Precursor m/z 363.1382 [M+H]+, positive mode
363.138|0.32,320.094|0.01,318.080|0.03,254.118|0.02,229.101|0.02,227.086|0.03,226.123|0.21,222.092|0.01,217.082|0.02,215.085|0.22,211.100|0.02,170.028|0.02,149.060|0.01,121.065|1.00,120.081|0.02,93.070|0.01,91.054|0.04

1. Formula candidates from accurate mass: C18H22N2O4S (+2.5 ppm), C14H22N2O9 (-4.4 ppm), C17H25Cl2FN2O (-5.2 ppm), C11H22F3N4O4P (-5.9 ppm), C18H25ClF2OS (+7.3 ppm); 105 CHNOPSFCl formulas within 10 ppm
2. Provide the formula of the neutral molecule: C18H22N2O4S
3. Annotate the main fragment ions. 318.080 C16H16NO4S+; 226.123 C15H16NO+; 121.065 C8H9O+; 91.054 C7H7+
4. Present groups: amide; methoxy; sulfonamide; benzene ring
5. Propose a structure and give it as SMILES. COc1ccccc1CC(=O)Nc1cc(S(=O)(=O)N(C)C)ccc1C
6. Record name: N-[5-(dimethylsulfamoyl)-2-methylphenyl]-2-(2-methoxyphenyl)acetamide
7. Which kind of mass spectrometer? Bruker timsTOF Pro 2
8. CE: 20 eV
9. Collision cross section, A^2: 188.2
